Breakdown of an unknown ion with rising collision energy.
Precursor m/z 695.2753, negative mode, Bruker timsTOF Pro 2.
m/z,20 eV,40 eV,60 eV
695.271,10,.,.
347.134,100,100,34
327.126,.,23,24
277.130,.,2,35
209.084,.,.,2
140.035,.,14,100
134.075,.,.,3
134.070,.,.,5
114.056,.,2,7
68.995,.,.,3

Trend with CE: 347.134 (C14H18F3N4O3-) dominant early, 140.035 (C6H6NO3-) dominant late.
So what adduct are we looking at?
[2M-H]-
What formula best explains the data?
C14H19F3N4O3
2D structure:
Cc1nn(C)c(C)c1C(NC(=O)NC1CC(C(=O)O)C1)C(F)(F)F
